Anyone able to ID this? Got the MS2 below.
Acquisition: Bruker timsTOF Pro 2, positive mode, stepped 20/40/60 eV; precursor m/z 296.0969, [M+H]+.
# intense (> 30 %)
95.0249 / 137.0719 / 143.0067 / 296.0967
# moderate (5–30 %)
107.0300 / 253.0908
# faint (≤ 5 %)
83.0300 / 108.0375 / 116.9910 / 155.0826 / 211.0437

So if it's [M+H]+, the molecule itself is 296.0969 - 1.0073 = 295.0896 Da.
formula_candidates=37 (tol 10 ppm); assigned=C14H15ClFN3O; error=+2.9 ppm; rdbe=8
Fragments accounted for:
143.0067 C7H5ClF+, loss of C7H11N3O
108.0375 C7H5F+, loss of C7H11ClN3O
107.0300 C7H4F+, loss of C7H12ClN3O
Annotated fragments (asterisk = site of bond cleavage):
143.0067 *Cc1ccc(Cl)cc1F
108.0375 *Cc1ccc(*)cc1F
107.0300 *Cc1ccc(*)cc1F
In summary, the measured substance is CC(C)n1cnc(C(=O)NCc2ccc(Cl)cc2F)c1, of composition C14H15ClFN3O.
